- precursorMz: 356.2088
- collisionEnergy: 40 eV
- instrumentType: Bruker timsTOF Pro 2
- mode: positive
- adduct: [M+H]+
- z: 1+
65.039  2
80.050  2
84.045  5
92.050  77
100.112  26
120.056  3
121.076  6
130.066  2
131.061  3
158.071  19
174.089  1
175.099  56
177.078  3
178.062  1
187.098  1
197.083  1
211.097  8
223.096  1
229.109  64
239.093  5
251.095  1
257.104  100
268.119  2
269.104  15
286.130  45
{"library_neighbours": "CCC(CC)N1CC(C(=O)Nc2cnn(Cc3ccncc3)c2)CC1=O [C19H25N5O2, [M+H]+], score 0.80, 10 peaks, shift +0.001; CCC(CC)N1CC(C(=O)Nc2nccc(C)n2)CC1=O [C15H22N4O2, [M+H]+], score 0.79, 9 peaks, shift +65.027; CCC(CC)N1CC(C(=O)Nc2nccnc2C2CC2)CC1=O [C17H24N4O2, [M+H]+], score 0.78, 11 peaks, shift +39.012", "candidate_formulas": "C16H34FNO2S2 (+0.1 ppm), C19H25N5O2 (+2.0 ppm), C15H33NO6S (-3.8 ppm); 33 CHNOPSFCl formulas within 10 ppm", "formula": "C19H25N5O2", "smiles": "CCC(CC)N1CC(C(=O)Nc2cnn(Cc3ccccn3)c2)CC1=O"}
